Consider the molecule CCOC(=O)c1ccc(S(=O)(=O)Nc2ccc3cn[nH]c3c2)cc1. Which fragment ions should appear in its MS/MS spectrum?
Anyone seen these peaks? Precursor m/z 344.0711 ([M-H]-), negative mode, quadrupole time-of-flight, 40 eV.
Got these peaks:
207.080 | 100; 208.088 | 92; 280.109 | 38; 165.055 | 30; 252.078 | 28; 180.080 | 20; 179.074 | 18; 149.061 | 14; 252.102 | 13; 213.023 | 11; 132.056 | 11; 206.072 | 10; 316.040 | 9; 131.049 | 8; 224.071 | 7; 130.041 | 5; 344.070 | 4; 178.066 | 4; 93.035 | 4; 137.024 | 3
Collision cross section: 183.9
